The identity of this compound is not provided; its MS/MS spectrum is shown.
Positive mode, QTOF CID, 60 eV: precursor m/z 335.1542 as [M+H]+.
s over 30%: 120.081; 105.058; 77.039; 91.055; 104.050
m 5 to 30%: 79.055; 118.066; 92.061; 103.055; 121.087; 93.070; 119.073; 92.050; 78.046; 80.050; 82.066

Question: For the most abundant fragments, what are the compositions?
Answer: 120.081 C8H10N+; 118.066 C8H8N+; 105.058 C7H7N+; 104.050 C7H6N+; 103.055 C8H7+; 91.055 C7H7+; 79.055 C6H7+; 77.039 C6H5+
Question: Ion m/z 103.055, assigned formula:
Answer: C8H7+
Question: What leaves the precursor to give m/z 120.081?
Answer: C8H13N3O2S
Question: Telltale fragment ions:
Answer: 77.039 = phenyl
Question: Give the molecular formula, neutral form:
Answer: C16H22N4O2S
Question: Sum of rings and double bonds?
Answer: 8
Question: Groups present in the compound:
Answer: aniline nitrogen; sulfonamide; benzene ring; piperidine; imidazole
Question: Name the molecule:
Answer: 3-{[4-(1H-imidazol-1-yl)piperidin-1-yl]sulfonyl}-N,N-dimethylaniline
Question: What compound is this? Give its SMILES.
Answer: CN(C)c1cccc(S(=O)(=O)N2CCC(n3ccnc3)CC2)c1
